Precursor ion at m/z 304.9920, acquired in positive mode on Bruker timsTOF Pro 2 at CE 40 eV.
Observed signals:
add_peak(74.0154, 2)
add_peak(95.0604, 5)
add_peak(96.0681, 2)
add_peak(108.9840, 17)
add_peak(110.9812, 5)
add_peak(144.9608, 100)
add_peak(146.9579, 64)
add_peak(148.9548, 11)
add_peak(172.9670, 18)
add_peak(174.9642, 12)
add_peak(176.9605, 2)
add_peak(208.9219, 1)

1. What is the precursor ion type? [M+H]+
2. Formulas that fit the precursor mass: C8H11Cl2FN2O3S (-1.4 ppm), C11H10Cl2N2O2S (+2.4 ppm), C6H4ClF3N4O5 (+8.2 ppm); 68 CHNOPSFCl formulas within 10 ppm
3. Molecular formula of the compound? C11H10Cl2N2O2S
4. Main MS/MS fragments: 144.9608 C6H3Cl2+; 108.9840 C6H2Cl+; 95.0604 C5H7N2+
5. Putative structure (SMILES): Cc1cc(C)n(S(=O)(=O)c2ccc(Cl)c(Cl)c2)n1
